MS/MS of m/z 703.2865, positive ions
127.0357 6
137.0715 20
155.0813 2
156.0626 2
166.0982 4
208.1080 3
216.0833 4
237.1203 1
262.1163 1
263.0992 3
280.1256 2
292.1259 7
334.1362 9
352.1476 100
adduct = [2M+H]+
formula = C17H19F2N3O3
precursor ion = C34H39F4N6O6+
rdbe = 9
smiles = O=C(O)CCN(Cc1cccc(F)c1F)C(=O)c1cc(C(C)C)[nH]n1
name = 3-{N-[(2,3-difluorophenyl)methyl]-1-[5-(propan-2-yl)-1H-pyrazol-3-yl]formamido}propanoic acid
instrument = Bruker timsTOF Pro 2
collision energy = 20/40/60 eV combined
ccs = 256.8
